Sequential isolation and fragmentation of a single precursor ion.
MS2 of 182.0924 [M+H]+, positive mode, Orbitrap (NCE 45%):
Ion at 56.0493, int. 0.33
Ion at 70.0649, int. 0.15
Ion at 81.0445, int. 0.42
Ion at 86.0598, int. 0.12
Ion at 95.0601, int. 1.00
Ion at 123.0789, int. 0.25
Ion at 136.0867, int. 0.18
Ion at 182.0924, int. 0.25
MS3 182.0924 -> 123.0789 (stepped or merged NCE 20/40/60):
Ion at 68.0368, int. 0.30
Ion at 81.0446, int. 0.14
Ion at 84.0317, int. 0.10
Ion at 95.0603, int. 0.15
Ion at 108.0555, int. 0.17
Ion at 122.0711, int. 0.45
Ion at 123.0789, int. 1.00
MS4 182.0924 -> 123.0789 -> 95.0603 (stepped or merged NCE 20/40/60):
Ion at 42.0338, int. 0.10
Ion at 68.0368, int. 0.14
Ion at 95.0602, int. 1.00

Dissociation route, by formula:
C8H12N3O2+ -(C2H3O2)-> C6H9N3+ -(CH2N)-> C5H7N2+
1. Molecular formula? C8H11N3O2
2. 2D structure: c1cnc2n1CCN(CC(=O)O)C2
